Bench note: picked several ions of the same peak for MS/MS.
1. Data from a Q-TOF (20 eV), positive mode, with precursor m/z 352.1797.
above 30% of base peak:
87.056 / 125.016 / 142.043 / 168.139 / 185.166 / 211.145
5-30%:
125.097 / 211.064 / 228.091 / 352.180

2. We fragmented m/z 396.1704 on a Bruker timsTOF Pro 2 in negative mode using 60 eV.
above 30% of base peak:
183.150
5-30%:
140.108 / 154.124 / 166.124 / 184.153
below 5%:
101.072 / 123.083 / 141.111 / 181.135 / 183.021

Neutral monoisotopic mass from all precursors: 351.1724 from 352.1797 as [M+H]+, 351.1722 from 396.1704 as [M+HCOO]-.
formula	C18H26ClN3O2
fragments	from the [M+H]+ precursor, 211.145 C11H19N2O2+, 185.166 C10H21N2O+, 168.139 C10H18NO+, 125.016 C7H6Cl+, 87.056 C3H7N2O+
smiles	O=C(CC1CCCCC1)NCCNC(=O)NCc1ccc(Cl)cc1
